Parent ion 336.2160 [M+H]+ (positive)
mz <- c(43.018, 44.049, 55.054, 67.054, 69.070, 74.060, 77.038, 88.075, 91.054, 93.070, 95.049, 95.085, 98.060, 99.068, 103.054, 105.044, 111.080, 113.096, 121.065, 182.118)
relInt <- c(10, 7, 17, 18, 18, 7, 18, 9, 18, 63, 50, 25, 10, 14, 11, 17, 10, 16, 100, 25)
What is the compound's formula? C19H29NO4. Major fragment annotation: 182.118 C10H16NO2+, 121.065 C8H9O+, 95.085 C7H11+, 95.049 C6H7O+, 93.070 C7H9+, 91.054 C7H7+, 69.070 C5H9+, 67.054 C5H7+. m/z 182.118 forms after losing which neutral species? C9H14O2. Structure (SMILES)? C(C)(Oc1ccccc1)C(=O)N(CCOC)CC1(C)CCOCC1. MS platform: Orbitrap ID-X. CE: NCE 60.
